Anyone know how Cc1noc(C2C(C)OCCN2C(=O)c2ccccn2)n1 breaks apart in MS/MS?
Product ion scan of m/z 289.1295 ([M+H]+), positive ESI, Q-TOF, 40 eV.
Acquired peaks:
78.0344 100
96.0448 5
99.0684 5
100.0764 4
106.0294 35
120.0452 6
122.0606 2
134.0603 2
145.0768 6
187.0876 3
205.0979 10
